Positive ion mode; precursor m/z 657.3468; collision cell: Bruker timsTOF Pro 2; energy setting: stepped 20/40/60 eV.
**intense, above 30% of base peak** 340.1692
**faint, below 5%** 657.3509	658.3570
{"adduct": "[2M+Na]+", "neutral_mass": "317.1791", "formula": "C19H24FNO2"}
